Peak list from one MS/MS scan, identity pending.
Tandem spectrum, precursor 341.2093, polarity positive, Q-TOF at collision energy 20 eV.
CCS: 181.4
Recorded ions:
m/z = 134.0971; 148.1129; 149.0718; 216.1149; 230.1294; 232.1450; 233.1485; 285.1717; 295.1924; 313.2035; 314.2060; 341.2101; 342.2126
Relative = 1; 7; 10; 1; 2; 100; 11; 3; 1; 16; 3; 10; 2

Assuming [M+H]+, what neutral mass results? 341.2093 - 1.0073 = 340.2020 Da.
33 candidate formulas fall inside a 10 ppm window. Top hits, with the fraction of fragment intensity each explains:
C15H25FN6O2 -0.8 ppm, 86%
C16H29N4O2P -2.3 ppm, 76%
C18H24N6O +2.5 ppm, 90%
C13H24F4N6 +6.4 ppm, 77%
The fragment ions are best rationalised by C18H24N6O (delta +2.5 ppm, RDBE 10).
Fragments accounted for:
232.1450 C13H18N3O+, loss of C5H7N3
149.0718 C8H9N2O+, loss of C10H16N4
The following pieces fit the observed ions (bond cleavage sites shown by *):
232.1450 *CC1CCCN1C(=O)c1cn2c(n1)CCCC2
149.0718 *C(=O)c1cn2c(n1)CCCC2
Structure: O=C(c1cn2c(n1)CCCC2)N1CCCC1Cn1cc(C2CC2)nn1 (C18H24N6O).
